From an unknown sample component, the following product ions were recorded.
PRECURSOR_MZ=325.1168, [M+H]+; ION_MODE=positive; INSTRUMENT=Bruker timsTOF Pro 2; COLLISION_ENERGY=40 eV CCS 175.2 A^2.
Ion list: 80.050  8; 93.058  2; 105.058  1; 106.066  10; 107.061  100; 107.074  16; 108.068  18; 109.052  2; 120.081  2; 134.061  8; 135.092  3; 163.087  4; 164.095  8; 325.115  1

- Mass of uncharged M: 324.1086
- Ion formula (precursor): C16H16F3N2O2+
- Assign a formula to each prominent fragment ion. 164.095 C9H12N2O+, 163.087 C9H11N2O+, 134.061 C8H8NO+, 108.068 C6H8N2+, 107.061 C6H7N2+
- m/z 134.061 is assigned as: C8H8NO+
- Which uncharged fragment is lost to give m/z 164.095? C7H4F3O
- Provide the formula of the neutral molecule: C16H15F3N2O2
- Note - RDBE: 9
- Which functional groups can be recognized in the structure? amide; benzene ring; pyridine; trifluoromethyl
- Deduced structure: CC(Oc1ccccc1C(F)(F)F)C(=O)NCc1ccncc1
